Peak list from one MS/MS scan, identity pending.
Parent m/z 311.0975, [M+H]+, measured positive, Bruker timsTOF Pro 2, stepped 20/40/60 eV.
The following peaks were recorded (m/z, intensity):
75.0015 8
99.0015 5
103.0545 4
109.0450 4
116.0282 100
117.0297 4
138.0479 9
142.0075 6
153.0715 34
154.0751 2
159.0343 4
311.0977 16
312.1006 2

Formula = C13H15FN4O2S
Smiles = COc1ccc(C(C)NC(=O)Nc2nnc(C)s2)cc1F
